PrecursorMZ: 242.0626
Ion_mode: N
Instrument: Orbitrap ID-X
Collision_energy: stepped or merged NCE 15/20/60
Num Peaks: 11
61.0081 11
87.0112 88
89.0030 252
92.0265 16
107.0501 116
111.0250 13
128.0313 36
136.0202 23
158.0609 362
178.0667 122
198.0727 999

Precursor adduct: [M-H]-
How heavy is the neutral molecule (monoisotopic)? 243.0707
Which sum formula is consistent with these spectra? C11H11F2NO3
Functional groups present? carboxylic acid; amide; benzene ring; aryl fluoride
Deduced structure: CC(C)C(=O)Nc1cc(C(=O)O)c(F)cc1F
Name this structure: 2,4-difluoro-5-(2-methylpropanamido)benzoic acid
